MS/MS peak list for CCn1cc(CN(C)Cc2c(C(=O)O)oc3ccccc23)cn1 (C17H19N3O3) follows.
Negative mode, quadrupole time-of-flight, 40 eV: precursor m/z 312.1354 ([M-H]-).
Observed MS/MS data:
93.034 41
115.043 26
117.034 74 C8H5O-
131.038 31
144.046 25 C9H6NO-
157.053 26 C10H7NO-
158.062 100 C10H8NO-
207.056 55
208.063 34
211.087 24
237.103 97 C15H13N2O-
266.130 23 C16H16N3O-
Collision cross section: 175.5
